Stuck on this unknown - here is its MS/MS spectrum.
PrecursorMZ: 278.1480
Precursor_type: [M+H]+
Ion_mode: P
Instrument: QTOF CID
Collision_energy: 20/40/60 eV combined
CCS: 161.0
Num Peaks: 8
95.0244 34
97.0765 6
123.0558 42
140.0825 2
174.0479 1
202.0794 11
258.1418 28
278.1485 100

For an [M+H]+ ion, the uncharged species has mass 278.1480 - 1.0073 = 277.1407 Da.
11 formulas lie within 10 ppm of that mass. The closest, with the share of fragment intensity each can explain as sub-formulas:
C12H18F3N3O +1.9 ppm, 100%
C10H15N9O +2.8 ppm, 67%
C8H20N7O2P -3.2 ppm, 67%
C15H17F2N3 +6.0 ppm, 38%
C14H19N3O3 -6.9 ppm, 67%
The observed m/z 258.1418 matches C12H18F2N3O+, which is contained in C12H18F3N3O and absent from C10H15N9O.
The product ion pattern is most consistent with C12H18F3N3O (mass error +1.9 ppm, RDBE 4).
Top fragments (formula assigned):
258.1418 C12H18F2N3O+, loss of hydrogen fluoride (FH)
202.0794 C8H10F2N3O+, loss of C4H9F
123.0558 C6H7N2O+, loss of C6H12F3N
97.0765 C5H9N2+, loss of C7H10F3NO
95.0244 C4H3N2O+, loss of C8H16F3N
Fragment-to-structure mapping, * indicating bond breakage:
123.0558 *C(=O)c1cnn(CC)c1
97.0765 *c1cnn(CC)c1
95.0244 *C(=O)c1cnn(*)c1
The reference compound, CCn1cc(C(=O)NC(C(C)(C)C)C(F)(F)F)cn1, has the formula C12H18F3N3O.
